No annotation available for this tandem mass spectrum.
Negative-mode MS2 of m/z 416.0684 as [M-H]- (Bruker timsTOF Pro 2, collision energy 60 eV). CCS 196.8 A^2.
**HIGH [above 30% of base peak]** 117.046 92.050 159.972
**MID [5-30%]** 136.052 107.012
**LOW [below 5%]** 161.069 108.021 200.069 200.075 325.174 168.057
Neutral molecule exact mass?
417.0759
What's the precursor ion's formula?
C19H16Cl2N5O2-
For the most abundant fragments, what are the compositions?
159.972 C6H4Cl2N-, 136.052 C6H6N3O-, 92.050 C6H6N-
What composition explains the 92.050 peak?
C6H6N-
Loss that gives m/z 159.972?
C13H12N4O2
Molecular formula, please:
C19H17Cl2N5O2
In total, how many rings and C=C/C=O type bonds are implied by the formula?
13
functional_groups:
amide; benzene ring; aryl chloride
Translate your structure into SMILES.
CCN(CC(=O)Nc1c(Cl)cccc1Cl)C(=O)c1cnn(-c2ccccc2)n1
Best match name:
N-(2,6-dichlorophenyl)-2-[N-ethyl-1-(2-phenyl-2H-1,2,3-triazol-4-yl)formamido]acetamide
